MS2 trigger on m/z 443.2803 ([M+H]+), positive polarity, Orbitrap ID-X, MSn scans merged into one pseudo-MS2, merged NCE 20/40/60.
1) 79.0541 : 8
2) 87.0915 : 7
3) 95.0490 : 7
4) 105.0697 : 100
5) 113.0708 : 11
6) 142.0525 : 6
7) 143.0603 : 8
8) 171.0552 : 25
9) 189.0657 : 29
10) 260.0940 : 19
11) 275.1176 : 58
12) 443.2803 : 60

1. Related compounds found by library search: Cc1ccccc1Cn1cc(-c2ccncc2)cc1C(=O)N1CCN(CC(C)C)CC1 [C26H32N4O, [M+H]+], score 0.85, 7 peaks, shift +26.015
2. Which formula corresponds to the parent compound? C28H34N4O
3. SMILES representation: Cc1ccc(Cn2cc(-c3ccncc3)cc2C(=O)N2CCN(C3CCCCC3)CC2)cc1
4. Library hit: 1-CYCLOHEXYL-4-{1-[(4-METHYLPHENYL)METHYL]-4-(PYRIDIN-4-YL)-1H-PYRROLE-2-CARBONYL}PIPERAZINE
